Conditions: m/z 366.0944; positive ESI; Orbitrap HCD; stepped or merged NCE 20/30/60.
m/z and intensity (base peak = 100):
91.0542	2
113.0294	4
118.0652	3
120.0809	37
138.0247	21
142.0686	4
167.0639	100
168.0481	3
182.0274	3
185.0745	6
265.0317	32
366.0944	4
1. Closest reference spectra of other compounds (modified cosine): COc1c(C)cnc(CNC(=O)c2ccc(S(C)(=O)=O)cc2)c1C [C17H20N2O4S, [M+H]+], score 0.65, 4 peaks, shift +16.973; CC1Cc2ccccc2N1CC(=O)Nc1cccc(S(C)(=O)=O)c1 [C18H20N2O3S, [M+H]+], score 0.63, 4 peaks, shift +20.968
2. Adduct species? [M+H]+
3. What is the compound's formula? C16H19N3O3S2
4. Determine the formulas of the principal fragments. 167.0639 C8H11N2S+; 138.0247 C6H6N2S+; 120.0809 C8H10N+
5. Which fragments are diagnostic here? 91.0542 = benzyl/tropylium
6. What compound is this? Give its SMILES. CCCc1nc(C)c(C(=O)NS(=O)(=O)N2CCc3ccccc32)s1
